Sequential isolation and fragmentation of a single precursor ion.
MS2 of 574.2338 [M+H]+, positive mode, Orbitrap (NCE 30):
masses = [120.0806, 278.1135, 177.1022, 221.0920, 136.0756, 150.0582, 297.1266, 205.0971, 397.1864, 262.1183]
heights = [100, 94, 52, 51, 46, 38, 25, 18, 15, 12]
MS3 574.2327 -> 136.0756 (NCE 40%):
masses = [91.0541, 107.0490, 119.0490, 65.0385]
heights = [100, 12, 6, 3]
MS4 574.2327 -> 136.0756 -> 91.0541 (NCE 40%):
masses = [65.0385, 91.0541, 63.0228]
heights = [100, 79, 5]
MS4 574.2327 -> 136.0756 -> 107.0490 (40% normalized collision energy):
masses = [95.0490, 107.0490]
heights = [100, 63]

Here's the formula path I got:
C27H36N5O7S+ -(C19H26N4O6S)-> C8H10NO+ -(CH3NO)-> C7H7+
C27H36N5O7S+ -(C19H26N4O6S)-> C8H10NO+ -(CH3N)-> C7H7O+
{"formula": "C27H35N5O7S", "np_class": "Amino acids and Peptides > Small peptides > Tripeptides", "smiles": "CSCCC(NC(=O)C(Cc1ccccc1)NC(=O)CNC(=O)CNC(=O)C(N)Cc1ccc(O)cc1)C(=O)O", "name": "MET-enkephalin", "reported_from": "Mytilus edulis"}
